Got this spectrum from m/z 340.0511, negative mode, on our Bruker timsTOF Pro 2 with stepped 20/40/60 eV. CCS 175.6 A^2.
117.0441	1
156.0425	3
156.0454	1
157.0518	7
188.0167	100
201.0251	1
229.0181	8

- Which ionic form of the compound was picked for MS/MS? [M-H]-
- Formula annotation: C15H11N5O3S
- Detected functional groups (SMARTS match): amide, imide, thioether, benzene ring, furan, imidazole
- Annotation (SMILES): O=C(CSc1n[nH]c2nc3ccccc3n12)NC(=O)c1ccco1
